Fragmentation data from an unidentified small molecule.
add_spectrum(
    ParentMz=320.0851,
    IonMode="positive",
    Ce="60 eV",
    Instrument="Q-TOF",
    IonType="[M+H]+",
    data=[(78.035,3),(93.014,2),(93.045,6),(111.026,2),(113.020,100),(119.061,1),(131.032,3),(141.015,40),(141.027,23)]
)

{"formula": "C15H11F2N3O3", "smiles": "c1(F)ccc(C(=O)OCCn2nc3ccccn3c2=O)cc1F"}
